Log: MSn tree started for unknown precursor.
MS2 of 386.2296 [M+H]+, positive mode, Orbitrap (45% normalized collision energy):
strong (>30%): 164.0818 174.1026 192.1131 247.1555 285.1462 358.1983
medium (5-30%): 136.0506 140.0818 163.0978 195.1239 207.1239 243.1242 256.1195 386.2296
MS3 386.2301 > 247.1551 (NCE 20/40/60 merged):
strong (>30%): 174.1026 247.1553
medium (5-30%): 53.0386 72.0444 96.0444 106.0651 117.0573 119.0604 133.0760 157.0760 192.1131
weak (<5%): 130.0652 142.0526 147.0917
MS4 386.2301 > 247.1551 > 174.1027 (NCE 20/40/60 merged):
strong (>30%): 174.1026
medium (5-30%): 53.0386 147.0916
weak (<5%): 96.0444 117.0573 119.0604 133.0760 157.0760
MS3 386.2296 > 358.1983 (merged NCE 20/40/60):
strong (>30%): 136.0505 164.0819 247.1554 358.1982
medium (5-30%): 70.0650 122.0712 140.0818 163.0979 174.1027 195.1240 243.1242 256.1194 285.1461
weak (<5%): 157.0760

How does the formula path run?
C19H28N7O2+ -(C6H9N3O)-> C13H19N4O+ -(C3H7NO)-> C10H12N3+
C19H28N7O2+ -(C2H4)-> C17H24N7O2+
FORMULA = C19H27N7O2
SMILES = CCOc1ccnc(NC2CCN(c3nc(C(=O)N(C)C)nc(C)c3C)C2)n1
